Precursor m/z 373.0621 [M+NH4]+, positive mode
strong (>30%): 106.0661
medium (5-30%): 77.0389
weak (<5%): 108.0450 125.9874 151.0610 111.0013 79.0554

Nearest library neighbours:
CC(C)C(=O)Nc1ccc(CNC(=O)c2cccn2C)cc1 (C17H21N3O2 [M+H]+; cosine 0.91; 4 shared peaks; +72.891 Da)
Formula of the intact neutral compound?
C15H14ClNO5S
Substance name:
2-[4-(4-chloro-3-methoxybenzenesulfonamido)phenyl]acetic acid
Which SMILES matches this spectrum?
COc1cc(S(=O)(=O)Nc2ccc(CC(=O)O)cc2)ccc1Cl
Instrument:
Bruker timsTOF Pro 2
Which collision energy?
60 eV
CCS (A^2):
186.5
